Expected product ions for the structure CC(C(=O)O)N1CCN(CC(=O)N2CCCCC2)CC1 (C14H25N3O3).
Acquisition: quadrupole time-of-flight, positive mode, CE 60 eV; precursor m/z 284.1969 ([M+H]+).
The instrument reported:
70.066	5	C4H8N+
82.066	5	C5H8N+
83.061	28	C4H7N2+
84.081	4	C5H10N+
97.077	22	C5H9N2+
98.084	100	C5H10N2+
100.076	4	C5H10NO+
125.108	5	C7H13N2+
